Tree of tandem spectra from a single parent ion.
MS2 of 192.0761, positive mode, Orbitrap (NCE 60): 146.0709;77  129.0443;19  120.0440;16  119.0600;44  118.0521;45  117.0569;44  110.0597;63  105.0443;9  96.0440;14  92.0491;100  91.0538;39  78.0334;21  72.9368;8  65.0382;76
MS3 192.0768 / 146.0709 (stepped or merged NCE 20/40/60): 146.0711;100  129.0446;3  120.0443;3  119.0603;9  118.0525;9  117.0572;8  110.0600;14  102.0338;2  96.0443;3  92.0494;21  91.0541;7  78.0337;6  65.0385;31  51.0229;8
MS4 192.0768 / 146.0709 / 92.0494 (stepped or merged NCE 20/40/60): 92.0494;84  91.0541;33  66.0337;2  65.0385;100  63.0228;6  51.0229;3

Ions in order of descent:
C9H10N3O2+, minus CH2O2 gives C8H8N3+, minus C2H2N2 gives C6H6N+
ADDUCT	[M+H]+
FORMULA	C9H9N3O2
SMILES	Cc1nn(CC(=O)O)c2ncccc12
